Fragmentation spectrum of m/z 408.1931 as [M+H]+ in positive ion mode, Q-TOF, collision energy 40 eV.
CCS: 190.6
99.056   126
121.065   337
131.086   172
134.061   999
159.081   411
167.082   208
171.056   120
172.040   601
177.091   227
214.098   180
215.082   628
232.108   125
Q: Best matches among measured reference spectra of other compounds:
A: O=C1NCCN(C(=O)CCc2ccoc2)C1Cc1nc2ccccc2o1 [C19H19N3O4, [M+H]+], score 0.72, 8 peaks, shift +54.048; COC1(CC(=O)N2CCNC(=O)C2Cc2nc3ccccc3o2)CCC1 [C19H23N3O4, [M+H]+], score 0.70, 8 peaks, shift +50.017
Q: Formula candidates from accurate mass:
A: C23H25N3O4 (+3.2 ppm), C12H29Cl2F2N9 (-8.1 ppm), C15H24F3N7O3 (-8.5 ppm); 105 CHNOPSFCl formulas within 10 ppm
Q: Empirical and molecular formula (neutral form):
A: C23H25N3O4
Q: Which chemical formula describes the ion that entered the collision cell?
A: C23H26N3O4+
Q: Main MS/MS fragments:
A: 215.082 C12H11N2O2+, 172.040 C10H6NO2+, 159.081 C11H11O+, 134.061 C8H8NO+, 121.065 C8H9O+
Q: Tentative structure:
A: Cc1ccccc1OCCCC(=O)N1CCNC(=O)C1Cc1nc2ccccc2o1
